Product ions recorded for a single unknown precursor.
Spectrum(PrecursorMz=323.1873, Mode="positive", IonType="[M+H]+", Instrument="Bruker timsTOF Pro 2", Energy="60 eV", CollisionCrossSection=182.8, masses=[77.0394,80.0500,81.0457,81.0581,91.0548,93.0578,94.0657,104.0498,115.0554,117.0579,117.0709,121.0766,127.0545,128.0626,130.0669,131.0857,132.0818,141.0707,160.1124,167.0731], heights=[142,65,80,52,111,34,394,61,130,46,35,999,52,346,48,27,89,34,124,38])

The [M+H]+ assignment implies a neutral mass of 323.1873 - 1.0073 = 322.1800 Da.
Elemental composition C19H22N4O (+2.1 ppm, RDBE 11), picked from 25 formulas within 10 ppm.
Main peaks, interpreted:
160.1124 C11H14N+, loss of C8H9N3O
132.0818 C9H10N+, loss of C10H13N3O
128.0626 C10H8+, loss of C9H15N4O
121.0766 C7H9N2+, loss of C12H14N2O
115.0554 C9H7+, loss of C10H16N4O
94.0657 C6H8N+, loss of C13H15N3O
81.0457 C4H5N2+, loss of C15H18N2O
80.0500 C5H6N+, loss of C14H17N3O
77.0394 C6H5+, loss of C13H18N4O; phenyl
Substructures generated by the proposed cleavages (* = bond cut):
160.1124 *N1CCC=C(c2ccccc2)C1
121.0766 *C1CCCc2cn[nH]c21
81.0457 *Cc1cn[nH]c1*
80.0500 *C1=CCCN(*)C1
This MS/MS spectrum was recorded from C(=O)(NC1CCCc2cn[nH]c21)N1CCC=C(c2ccccc2)C1, which has the formula C19H22N4O.
Heads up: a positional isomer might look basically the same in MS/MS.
